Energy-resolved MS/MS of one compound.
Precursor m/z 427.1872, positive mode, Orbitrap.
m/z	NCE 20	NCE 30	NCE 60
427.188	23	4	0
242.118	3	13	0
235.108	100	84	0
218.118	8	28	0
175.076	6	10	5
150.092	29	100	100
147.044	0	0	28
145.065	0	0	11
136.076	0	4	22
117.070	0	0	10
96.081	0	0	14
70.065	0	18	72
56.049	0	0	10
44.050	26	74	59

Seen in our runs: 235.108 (C12H15N2O3+) tops the low-energy scan, 150.092 (C9H12NO+) tops the high-energy scan.
1. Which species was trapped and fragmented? [M+H]+
2. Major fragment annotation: 242.118 C15H16NO2+; 235.108 C12H15N2O3+; 218.118 C13H16NO2+; 175.076 C11H11O2+; 150.092 C9H12NO+; 147.044 C9H7O2+; 145.065 C10H9O+; 136.076 C8H10NO+
3. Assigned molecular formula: C23H26N2O6
4. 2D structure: COc1ccc(N2CC(CN3CCC(O)(c4ccc5c(c4)OCO5)CC3)OC2=O)cc1
5. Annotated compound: Panamesine
